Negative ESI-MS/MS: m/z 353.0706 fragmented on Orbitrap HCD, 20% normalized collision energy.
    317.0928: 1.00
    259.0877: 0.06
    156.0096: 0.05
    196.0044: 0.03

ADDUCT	[M+Cl]-
NEUTRAL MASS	318.1016
CANDIDATE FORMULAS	C16H15FN2O4 (-1.2 ppm), C8H17ClF2N6O3 (-2.1 ppm), C19H14N2O3 (+2.4 ppm), C10H19N6O2PS (-5.0 ppm); 35 CHNOPSFCl formulas within 5 ppm
FORMULA	C16H15FN2O4
FRAGMENTS	317.0928 C16H14FN2O4-, 259.0877 C14H12FN2O2-
SMILES	CCc1ccc(OCC(=O)Nc2ccc(F)c([N+](=O)[O-])c2)cc1
